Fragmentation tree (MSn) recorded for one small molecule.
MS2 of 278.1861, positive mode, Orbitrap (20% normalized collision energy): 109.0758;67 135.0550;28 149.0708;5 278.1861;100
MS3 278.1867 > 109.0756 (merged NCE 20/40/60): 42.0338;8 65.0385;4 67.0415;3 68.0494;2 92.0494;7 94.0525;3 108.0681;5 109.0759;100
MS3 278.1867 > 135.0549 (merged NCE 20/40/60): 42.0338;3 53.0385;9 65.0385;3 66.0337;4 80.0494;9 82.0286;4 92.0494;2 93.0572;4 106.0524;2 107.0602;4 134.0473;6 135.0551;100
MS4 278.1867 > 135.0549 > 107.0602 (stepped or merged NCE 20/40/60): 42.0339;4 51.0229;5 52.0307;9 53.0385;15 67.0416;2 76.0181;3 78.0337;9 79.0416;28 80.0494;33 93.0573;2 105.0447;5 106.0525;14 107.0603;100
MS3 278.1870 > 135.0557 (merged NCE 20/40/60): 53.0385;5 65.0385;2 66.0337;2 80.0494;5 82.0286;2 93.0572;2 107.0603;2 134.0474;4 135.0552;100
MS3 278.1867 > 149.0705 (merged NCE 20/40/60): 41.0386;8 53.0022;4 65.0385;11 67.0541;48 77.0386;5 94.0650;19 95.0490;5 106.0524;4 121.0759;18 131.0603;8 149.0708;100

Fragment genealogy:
C15H24N3O2+ -(C9H15NO2)-> C6H9N2+
C15H24N3O2+ -(C8H17NO)-> C7H7N2O+ -(CO)-> C6H7N2+
C15H24N3O2+ -(C7H15NO)-> C8H9N2O+
ADDUCT	[M+H]+
FORMULA	C15H23N3O2
NAME	1-(2-methylpyridin-4-yl)-3-(2,2,5,5-tetramethyloxolan-3-yl)urea
SMILES	Cc1cc(NC(=O)NC2CC(C)(C)OC2(C)C)ccn1
